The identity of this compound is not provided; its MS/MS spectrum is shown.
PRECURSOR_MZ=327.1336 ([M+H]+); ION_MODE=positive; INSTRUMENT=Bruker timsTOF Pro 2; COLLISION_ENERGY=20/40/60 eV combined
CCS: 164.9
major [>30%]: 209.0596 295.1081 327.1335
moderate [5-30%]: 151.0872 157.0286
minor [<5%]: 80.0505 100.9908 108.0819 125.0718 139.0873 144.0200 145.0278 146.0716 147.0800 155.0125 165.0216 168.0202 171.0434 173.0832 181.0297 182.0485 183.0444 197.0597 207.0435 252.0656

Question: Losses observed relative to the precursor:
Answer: CH4O (methanol) to 295.1081
Question: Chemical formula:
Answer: C13H19ClN6O2
Question: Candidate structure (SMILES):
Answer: COCCN1C(=O)NC2CN(c3ncnc(N)c3Cl)CCC21
